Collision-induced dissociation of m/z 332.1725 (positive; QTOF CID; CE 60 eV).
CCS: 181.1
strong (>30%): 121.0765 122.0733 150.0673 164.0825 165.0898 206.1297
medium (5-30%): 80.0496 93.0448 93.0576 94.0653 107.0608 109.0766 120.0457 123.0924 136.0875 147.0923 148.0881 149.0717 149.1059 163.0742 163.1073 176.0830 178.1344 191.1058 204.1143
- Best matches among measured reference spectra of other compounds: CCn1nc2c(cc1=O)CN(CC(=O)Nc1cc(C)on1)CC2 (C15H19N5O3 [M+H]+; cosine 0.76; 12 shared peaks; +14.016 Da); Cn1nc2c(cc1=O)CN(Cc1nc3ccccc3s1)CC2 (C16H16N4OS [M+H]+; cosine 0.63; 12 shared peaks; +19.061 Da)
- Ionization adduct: [M+H]+
- Neutral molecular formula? C16H21N5O3
- Connectivity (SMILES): CCC(C(=O)Nc1cc(C)on1)N1CCc2nn(C)c(=O)cc2C1
- Any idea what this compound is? N-(5-methyl-1,2-oxazol-3-yl)-2-{2-methyl-3-oxo-2H,3H,5H,6H,7H,8H-pyrido[4,3-c]pyridazin-6-yl}butanamide
